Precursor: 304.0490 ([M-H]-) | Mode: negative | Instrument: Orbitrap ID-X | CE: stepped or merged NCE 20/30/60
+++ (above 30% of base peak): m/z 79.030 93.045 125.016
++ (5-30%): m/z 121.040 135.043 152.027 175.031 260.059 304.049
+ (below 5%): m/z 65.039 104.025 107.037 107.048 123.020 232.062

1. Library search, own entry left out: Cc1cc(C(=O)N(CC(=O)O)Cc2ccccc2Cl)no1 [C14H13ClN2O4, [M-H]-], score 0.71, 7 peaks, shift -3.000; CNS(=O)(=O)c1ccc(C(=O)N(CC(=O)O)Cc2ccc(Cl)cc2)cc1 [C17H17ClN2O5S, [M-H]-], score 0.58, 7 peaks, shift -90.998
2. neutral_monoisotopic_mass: 305.0567
3. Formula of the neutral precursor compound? C14H12ClN3O3
4. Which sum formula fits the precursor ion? C14H11ClN3O3-
5. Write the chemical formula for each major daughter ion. 260.059 C13H11ClN3O-, 152.027 C8H7ClN-, 135.043 C6H5N3O-, 125.016 C7H6Cl-, 121.040 C6H5N2O-, 79.030 C4H3N2-
6. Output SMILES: O=C(O)CN(Cc1ccc(Cl)cc1)C(=O)c1ccnnc1
